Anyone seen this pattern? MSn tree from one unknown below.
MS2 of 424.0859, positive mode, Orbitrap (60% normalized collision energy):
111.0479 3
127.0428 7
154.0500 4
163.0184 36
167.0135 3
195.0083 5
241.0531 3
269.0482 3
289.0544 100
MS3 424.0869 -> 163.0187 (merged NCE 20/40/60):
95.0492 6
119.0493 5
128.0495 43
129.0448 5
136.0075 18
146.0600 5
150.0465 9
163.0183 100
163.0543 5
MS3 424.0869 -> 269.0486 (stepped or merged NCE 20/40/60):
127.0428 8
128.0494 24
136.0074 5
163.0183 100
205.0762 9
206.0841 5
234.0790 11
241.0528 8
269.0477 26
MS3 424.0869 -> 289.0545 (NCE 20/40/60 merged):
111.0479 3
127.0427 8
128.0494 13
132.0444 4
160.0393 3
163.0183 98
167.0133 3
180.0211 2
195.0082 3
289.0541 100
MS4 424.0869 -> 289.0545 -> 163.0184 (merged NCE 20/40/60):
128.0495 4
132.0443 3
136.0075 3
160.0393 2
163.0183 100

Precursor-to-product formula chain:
C22H16ClFN3O3+ -(C7H5NO2)-> C15H11ClFN2O+
- Adduct: [M+H]+
- Which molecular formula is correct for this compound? C22H15ClFN3O3
- Which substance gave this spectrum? N-{4-[(7-chloroquinolin-4-yl)oxy]-3-fluorophenyl}-6-methyl-2-oxo-1,2-dihydropyridine-3-carboxamide
- In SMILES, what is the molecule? Cc1ccc(C(=O)Nc2ccc(Oc3ccnc4cc(Cl)ccc34)c(F)c2)c(=O)[nH]1
